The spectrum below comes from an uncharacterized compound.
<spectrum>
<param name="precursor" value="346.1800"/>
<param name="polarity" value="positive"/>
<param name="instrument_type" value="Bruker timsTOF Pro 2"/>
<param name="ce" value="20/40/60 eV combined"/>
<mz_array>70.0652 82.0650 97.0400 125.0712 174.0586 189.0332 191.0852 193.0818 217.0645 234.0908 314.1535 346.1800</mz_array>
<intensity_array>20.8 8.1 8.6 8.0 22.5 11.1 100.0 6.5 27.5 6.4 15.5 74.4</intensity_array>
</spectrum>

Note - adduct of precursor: [M+H]+. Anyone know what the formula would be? C15H27N3O4S. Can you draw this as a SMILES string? COCC1(CNC(=O)N2CCC(N3CCCS3(=O)=O)C2)CCC1.
